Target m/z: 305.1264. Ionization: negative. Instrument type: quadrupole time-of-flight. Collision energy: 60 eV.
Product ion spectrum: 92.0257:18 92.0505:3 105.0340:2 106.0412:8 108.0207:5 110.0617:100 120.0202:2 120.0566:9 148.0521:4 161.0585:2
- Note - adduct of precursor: [M-H]-
- Neutral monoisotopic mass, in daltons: 306.1328
- Composition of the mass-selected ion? C14H17N4O4-
- Assign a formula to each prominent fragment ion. 148.0521 C7H6N3O-, 120.0566 C6H6N3-, 110.0617 C6H8NO-, 108.0207 C4H2N3O-, 106.0412 C5H4N3-, 92.0505 C6H6N-, 92.0257 C4H2N3-
- Label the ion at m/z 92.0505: C6H6N-
- If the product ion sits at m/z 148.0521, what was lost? C7H11NO3
- What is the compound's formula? C14H18N4O4
- How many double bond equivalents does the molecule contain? 8
- Predicted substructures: carboxylic acid, amide, pyrazole
- SMILES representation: CC(C)c1cc(C(=O)Nc2cnn(C(C)(C)C(=O)O)c2)no1
